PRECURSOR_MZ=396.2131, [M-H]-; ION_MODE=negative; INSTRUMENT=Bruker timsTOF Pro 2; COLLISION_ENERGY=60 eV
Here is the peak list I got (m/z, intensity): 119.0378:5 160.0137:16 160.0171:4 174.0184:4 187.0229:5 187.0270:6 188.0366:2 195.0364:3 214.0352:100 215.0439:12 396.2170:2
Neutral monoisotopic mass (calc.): 397.2202. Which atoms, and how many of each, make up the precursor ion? C18H25F3N7-. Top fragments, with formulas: 214.0352 C7H3F3N5-; 187.0229 C6H2F3N4-; 119.0378 C5H3N4-. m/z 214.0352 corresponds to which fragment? C7H3F3N5-. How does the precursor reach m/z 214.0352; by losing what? C11H22N2. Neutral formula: C18H26F3N7. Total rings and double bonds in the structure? 8. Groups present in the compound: tertiary amine; piperidine; pyrimidine; trifluoromethyl. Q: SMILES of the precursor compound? CN1CCC(CNc2cc(C(F)(F)F)nc3ncnn23)(N2CCCCC2)CC1.
